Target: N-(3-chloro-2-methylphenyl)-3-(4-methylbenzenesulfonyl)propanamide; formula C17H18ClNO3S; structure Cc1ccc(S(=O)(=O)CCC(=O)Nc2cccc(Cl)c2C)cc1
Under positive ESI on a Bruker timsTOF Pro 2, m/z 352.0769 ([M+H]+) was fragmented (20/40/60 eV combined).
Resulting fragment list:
# +++ (> 30 %)
139.0220
# ++ (5–30 %)
77.0387, 91.0548, 111.0268, 196.0530, 211.0432
# + (≤ 5 %)
67.0544, 107.0735, 142.0425, 178.0419
CCS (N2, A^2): 183.8
